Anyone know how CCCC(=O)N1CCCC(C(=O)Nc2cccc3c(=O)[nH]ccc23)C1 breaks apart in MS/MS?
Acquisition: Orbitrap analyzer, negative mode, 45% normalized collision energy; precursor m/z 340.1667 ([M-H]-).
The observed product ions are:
**large (over 30%)** 270.124 [C15H16N3O2-] 159.056
**medium (5 to 30%)** 112.076 [C6H10NO-]
